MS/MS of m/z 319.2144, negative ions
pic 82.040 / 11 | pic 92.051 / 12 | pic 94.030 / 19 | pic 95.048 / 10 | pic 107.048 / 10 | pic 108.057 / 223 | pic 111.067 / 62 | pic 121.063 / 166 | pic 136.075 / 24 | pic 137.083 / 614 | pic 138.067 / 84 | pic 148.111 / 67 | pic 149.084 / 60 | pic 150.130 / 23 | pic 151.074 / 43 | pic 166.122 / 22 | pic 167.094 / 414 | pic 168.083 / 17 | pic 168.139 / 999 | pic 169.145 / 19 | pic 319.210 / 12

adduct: [M-H]-
candidate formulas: C17H28N4O2 (+1.4 ppm), C16H33ClN2O2 (-4.3 ppm), C10H25FN10O (+6.2 ppm); 14 CHNOPSFCl formulas within 10 ppm
formula: C17H28N4O2
fragments: 168.139 C10H18NO-, 167.094 C7H11N4O-, 149.084 C7H9N4-, 138.067 C6H8N3O-, 137.083 C6H9N4-, 111.067 C4H7N4-, 108.057 C5H6N3-
smiles: CC1CC(C(=O)NCc2nnc(C3CCCO3)[nH]2)CC(C)(C)C1
name: 3,3,5-trimethyl-N-{[5-(oxolan-2-yl)-4H-1,2,4-triazol-3-yl]methyl}cyclohexane-1-carboxamide
instrument: Bruker timsTOF Pro 2
collision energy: 60 eV
ccs: 193.6
